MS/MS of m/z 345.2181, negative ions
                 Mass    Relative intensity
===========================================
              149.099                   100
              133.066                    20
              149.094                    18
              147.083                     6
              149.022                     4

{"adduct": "[M-H]-", "formula": "C20H30N2O3", "precursor_ion": "C20H29N2O3-", "fragments": "149.099 C10H13O-, 147.083 C10H11O-, 133.066 C9H9O-", "smiles": "c1cc(C(C)C)c(OC(C)C(=O)N2CCC(C)CC2C(N)=O)cc1C", "instrument": "Bruker timsTOF Pro 2", "collision_energy": "60 eV", "ccs": "189.5"}
